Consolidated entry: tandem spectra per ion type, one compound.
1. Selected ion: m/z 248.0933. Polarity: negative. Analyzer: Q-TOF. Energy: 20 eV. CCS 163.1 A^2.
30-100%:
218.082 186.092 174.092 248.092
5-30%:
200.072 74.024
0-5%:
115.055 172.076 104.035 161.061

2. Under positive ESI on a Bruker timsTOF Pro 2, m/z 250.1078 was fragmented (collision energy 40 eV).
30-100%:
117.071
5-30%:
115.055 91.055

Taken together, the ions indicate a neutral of 249.1006 from 248.0933 as [M-H]-; 249.1005 from 250.1078 as [M+H]+.
Question: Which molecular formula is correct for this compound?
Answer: C13H15NO4
Question: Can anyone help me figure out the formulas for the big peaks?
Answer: from the [M+H]+ precursor, 117.071 C9H9+; 115.055 C9H7+; 91.055 C7H7+
Question: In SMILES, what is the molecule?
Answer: O=C(NC(CO)C(=O)O)C1Cc2ccccc2C1
